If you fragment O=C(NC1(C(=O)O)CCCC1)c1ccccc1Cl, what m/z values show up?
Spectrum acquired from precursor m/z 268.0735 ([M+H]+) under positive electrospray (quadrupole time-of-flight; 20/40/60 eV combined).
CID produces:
74.0160:3
75.0237:7
84.0814:3
111.0004:44
138.9960:100
222.0692:20
Collision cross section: 151.7
